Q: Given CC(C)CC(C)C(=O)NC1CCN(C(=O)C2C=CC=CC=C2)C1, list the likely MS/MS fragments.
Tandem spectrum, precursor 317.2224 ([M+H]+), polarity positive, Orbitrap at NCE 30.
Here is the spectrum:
strong (>30%): 205.1338 [C12H17N2O+] 199.1806 [C11H23N2O+] 119.0491 [C8H7O+] 91.0542 [C7H7+] 87.0916 [C4H11N2+] 85.1011 [C6H13+] 70.0651 [C4H8N+]
medium (5-30%): 182.1541 [C11H20NO+]
